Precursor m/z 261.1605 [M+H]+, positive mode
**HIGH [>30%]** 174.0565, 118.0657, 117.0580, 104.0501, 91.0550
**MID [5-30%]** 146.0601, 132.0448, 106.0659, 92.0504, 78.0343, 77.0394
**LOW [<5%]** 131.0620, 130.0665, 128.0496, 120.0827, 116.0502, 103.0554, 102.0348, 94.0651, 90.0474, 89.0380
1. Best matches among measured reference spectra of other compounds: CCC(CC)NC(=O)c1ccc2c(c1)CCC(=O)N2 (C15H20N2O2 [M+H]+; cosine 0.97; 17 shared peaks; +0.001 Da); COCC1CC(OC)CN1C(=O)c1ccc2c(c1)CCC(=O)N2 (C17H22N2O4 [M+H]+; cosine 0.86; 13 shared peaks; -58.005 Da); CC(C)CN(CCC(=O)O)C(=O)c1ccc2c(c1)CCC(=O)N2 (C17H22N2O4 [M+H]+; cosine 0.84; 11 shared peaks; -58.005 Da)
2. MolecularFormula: C15H20N2O2
3. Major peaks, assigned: 174.0565 C10H8NO2+, 146.0601 C9H8NO+, 118.0657 C8H8N+, 117.0580 C8H7N+, 106.0659 C7H8N+, 104.0501 C7H6N+, 91.0550 C7H7+, 77.0394 C6H5+
4. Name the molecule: N-(2-methylbutan-2-yl)-2-oxo-1,2,3,4-tetrahydroquinoline-6-carboxamide
5. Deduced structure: CCC(C)(C)NC(=O)c1ccc2c(c1)CCC(=O)N2
6. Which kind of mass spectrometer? Bruker timsTOF Pro 2
7. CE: 60 eV
